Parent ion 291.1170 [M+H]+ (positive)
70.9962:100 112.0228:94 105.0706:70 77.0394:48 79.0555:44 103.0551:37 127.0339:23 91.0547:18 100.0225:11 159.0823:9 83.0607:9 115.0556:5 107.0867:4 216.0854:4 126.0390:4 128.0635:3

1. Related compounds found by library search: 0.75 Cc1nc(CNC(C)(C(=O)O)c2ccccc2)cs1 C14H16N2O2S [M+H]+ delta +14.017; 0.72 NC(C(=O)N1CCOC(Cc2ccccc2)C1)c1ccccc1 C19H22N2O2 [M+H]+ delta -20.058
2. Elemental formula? C15H18N2O2S
3. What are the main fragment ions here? 112.0228 C5H6NS+; 105.0706 C8H9+; 77.0394 C6H5+
4. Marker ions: 77.0394 = phenyl
5. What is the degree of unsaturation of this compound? 8
6. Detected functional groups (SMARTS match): amide; benzene ring; thiazole
7. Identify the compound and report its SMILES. Cc1nc(CNC(=O)COc2ccc(C)c(C)c2)cs1
8. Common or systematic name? 2-(3,4-dimethylphenoxy)-N-[(2-methyl-1,3-thiazol-4-yl)methyl]acetamide
9. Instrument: Bruker timsTOF Pro 2
10. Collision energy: 60 eV
11. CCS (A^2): 174.8
